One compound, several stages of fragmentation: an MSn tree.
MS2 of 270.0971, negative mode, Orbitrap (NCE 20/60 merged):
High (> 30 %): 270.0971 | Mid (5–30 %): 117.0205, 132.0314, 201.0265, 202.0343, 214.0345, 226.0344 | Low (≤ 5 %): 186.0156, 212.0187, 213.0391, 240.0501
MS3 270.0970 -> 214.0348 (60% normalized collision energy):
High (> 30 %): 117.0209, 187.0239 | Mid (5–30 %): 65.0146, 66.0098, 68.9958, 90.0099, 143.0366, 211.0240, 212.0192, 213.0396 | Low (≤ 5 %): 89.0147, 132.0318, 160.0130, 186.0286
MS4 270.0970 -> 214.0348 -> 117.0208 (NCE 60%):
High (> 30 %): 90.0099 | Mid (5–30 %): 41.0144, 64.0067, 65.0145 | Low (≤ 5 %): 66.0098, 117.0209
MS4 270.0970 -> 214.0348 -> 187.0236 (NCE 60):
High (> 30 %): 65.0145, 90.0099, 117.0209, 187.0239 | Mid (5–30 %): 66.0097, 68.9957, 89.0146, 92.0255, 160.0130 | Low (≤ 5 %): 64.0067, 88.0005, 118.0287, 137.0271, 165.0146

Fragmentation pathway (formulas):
C11H11F3N5- -(C4H8)-> C7H3F3N5- -(C2H2F3N)-> C5HN4-
C11H11F3N5- -(C4H8)-> C7H3F3N5- -(CHN)-> C6H2F3N4-
ADDUCT	[M-H]-
FORMULA	C11H12F3N5
SMILES	FC(F)(F)c1nc(N2CCCCC2)c2[nH]cnc2n1
NAME	6-(piperidin-1-yl)-2-(trifluoromethyl)-9H-purine
